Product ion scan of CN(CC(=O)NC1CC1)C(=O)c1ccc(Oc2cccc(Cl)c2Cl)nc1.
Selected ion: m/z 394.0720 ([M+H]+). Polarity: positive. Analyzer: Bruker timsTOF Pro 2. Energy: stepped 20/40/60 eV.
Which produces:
strong (>30%): 265.9780 [C12H6Cl2NO2+] 337.0152 [C15H11Cl2N2O3+]
medium (5-30%): 203.0141 237.9833 [C11H6Cl2NO+] 394.0734 [C18H18Cl2N3O3+]
weak (<5%): 309.0205 [C14H11Cl2N2O2+] 171.9721
Collision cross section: 196.0
